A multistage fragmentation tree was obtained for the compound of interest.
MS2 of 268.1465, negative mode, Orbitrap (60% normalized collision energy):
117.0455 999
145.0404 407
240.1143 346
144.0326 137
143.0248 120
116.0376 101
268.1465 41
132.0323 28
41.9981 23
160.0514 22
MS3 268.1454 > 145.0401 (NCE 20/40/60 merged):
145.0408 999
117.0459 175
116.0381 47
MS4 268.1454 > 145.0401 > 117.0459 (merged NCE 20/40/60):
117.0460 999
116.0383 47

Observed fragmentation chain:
C16H18N3O- -(C8H13N)-> C8H5N2O- -(CO)-> C7H5N2-
Adduct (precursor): [M-H]-. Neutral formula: C16H19N3O. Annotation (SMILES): O=C(c1c[nH]c2cccnc12)N1CCCC1C1CCC1.
